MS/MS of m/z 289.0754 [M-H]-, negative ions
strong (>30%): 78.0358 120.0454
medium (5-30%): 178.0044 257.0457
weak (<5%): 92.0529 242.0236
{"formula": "C15H15ClN2O2", "fragments": "120.0454 C7H6NO-, 78.0358 C5H4N-", "groups": "amide; methoxy; benzene ring; pyridine; aryl chloride", "smiles": "COCC(NC(=O)c1cccnc1)c1ccc(Cl)cc1", "instrument": "Bruker timsTOF Pro 2", "collision_energy": "40 eV", "ccs": "169.6"}
